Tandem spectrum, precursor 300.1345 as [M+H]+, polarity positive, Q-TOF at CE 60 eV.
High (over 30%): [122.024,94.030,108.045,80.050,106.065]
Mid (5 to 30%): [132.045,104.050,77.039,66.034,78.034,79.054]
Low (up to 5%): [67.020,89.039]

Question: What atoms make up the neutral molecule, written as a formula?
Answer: C16H17N3O3
Question: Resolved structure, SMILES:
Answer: CC(=O)N(C)Cc1ccccc1NC(=O)c1cccnc1O
